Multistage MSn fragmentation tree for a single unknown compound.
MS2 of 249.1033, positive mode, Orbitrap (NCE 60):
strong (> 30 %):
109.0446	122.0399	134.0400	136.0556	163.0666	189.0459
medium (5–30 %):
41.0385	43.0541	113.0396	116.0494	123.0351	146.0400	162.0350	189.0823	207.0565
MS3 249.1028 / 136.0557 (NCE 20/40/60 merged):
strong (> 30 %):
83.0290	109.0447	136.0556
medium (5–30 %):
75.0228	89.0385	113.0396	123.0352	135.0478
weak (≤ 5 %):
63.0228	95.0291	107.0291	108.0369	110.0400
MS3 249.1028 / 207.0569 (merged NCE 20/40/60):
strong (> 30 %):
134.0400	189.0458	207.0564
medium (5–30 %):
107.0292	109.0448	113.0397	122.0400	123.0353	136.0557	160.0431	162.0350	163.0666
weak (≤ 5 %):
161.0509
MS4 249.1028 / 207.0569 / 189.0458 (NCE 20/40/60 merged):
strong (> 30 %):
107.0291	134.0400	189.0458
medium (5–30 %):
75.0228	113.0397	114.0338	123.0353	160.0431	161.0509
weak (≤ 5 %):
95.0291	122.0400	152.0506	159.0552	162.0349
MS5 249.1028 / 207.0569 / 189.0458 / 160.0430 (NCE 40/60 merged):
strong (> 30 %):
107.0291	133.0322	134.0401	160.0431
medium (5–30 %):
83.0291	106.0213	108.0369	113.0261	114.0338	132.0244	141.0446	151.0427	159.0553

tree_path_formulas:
C13H14FN2O2+, minus C3H6 gives C10H8FN2O2+, minus H2O gives C10H6FN2O+, minus CHO gives C9H5FN2+
1. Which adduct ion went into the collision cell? [M+H]+
2. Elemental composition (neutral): C13H13FN2O2
3. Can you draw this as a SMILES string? CC(C)c1c(C(=O)O)cnn1-c1ccc(F)cc1
4. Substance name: 1-(4-fluorophenyl)-5-(propan-2-yl)-1H-pyrazole-4-carboxylic acid
